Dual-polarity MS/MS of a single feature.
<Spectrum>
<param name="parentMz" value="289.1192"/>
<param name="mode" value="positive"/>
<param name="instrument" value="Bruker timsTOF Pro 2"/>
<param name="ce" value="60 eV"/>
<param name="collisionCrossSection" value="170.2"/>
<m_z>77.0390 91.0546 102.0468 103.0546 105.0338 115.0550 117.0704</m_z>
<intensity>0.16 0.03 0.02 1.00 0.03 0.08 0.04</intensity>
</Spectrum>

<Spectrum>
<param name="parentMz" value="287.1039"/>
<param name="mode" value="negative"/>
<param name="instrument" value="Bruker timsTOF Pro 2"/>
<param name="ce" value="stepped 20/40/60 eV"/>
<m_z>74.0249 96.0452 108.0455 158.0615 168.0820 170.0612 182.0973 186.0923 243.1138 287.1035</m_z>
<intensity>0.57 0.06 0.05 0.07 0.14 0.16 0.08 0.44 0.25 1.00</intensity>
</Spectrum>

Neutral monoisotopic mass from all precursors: 288.1119 from 289.1192 as [M+H]+, 288.1112 from 287.1039 as [M-H]-.
Question: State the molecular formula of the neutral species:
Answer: C15H16N2O4
Question: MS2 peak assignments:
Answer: from the [M+H]+ precursor, 77.0390 C6H5+
Question: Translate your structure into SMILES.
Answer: Cc1nc(CCC(=O)NCC(=O)O)oc1-c1ccccc1
